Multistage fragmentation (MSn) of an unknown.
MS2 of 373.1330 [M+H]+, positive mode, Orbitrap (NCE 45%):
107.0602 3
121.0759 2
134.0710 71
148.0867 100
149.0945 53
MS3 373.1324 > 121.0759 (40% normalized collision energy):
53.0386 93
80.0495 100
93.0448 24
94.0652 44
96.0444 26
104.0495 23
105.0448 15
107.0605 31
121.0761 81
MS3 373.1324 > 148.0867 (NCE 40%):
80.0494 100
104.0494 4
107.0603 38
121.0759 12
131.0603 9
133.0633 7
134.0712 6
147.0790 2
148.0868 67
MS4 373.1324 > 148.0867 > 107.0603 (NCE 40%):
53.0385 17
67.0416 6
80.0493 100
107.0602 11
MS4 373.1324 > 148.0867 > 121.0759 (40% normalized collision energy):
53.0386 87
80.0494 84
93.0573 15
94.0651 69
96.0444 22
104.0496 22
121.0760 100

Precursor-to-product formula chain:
C18H21N4O3S+ -(C11H12N2O3S)-> C7H9N2+
C18H21N4O3S+ -(C10H11NO3S)-> C8H10N3+ -(C2H3N)-> C6H7N2+
C18H21N4O3S+ -(C10H11NO3S)-> C8H10N3+ -(CHN)-> C7H9N2+
Q: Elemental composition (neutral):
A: C18H20N4O3S
Q: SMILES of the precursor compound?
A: c1cc(S(=O)(=O)Nc2cnc(C)nc2C2CC2)cc2c1NC(=O)CCC2
